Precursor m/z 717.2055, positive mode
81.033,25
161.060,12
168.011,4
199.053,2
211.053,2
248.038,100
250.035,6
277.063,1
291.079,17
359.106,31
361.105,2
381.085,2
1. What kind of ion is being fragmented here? [2M+H]+
2. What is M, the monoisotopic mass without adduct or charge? 358.0987
3. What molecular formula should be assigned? C18H18N2O4S
4. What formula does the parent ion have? C36H37N4O8S2+
5. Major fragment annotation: 248.038 C12H10NO3S+, 168.011 C7H6NO2S+, 81.033 C5H5O+
6. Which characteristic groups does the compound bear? amide, furan, thiophene
7. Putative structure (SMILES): CN(Cc1ccco1)C(=O)c1ccc(C(=O)N(C)Cc2ccco2)s1
8. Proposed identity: N2,N5-bis[(furan-2-yl)methyl]-N2,N5-dimethylthiophene-2,5-dicarboxamide
9. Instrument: Bruker timsTOF Pro 2
10. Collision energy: 40 eV
11. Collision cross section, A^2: 261.2
